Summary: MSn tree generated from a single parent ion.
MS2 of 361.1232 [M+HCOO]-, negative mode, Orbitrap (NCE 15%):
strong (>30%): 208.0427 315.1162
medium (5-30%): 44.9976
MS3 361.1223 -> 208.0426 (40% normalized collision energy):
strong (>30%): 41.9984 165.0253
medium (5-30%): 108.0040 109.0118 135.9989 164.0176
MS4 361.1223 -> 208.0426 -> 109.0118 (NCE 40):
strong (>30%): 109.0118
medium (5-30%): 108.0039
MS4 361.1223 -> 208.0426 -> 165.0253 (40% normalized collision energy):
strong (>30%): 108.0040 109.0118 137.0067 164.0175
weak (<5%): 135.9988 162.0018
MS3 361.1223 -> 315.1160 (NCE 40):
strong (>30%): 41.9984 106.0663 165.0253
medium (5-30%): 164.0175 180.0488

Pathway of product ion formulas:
C18H21N2O4S- -(C8H11NO2)-> C10H10NO2S- -(C4H5NO2)-> C6H5S-
C18H21N2O4S- -(C8H11NO2)-> C10H10NO2S- -(C2H3O)-> C8H7NOS-
C18H21N2O4S- -(CH2O2)-> C17H19N2O2S-
1. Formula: C17H20N2O2S
2. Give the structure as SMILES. CSc1ccc(C(O)CNC(=O)Nc2ccccc2C)cc1
